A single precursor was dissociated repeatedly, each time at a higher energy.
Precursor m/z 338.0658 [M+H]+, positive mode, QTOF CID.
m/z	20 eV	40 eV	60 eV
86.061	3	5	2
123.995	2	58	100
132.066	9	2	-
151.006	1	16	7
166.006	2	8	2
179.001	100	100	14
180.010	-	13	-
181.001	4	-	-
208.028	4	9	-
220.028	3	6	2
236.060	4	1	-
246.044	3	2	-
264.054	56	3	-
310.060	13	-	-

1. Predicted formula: C13H12ClN5O4
2. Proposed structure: O=C(O)C1CN(C(=O)c2cc(Cl)ccc2-n2cnnn2)CCO1
